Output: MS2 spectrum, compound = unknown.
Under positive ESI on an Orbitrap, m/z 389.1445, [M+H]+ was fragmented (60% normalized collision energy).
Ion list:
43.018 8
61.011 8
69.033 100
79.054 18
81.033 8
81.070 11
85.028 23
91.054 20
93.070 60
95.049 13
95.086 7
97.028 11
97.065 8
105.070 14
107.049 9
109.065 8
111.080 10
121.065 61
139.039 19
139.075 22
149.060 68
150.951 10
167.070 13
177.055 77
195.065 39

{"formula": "C17H24O10", "name": "Verbenalin", "smiles": "OCC1OC(OC2OC=C(C(=O)OC)C3C(=O)CC(C)C23)C(O)C(O)C1O"}
